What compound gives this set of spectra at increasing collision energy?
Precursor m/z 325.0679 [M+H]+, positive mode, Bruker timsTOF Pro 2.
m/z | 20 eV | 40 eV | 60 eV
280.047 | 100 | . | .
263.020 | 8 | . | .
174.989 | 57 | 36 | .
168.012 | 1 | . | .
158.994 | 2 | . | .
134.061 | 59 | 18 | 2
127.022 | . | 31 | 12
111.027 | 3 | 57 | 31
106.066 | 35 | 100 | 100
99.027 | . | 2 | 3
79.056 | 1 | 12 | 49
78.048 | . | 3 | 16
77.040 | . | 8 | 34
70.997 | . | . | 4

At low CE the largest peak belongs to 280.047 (C13H14NO2S2+); by high CE, 106.066 (C7H8N+) is largest.
Q: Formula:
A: C14H16N2O3S2
Q: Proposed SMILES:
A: Cc1cc(S(=O)(=O)NC(C(N)=O)c2ccccc2)c(C)s1
Q: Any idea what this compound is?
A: 2-(2,5-dimethylthiophene-3-sulfonamido)-2-phenylacetamide
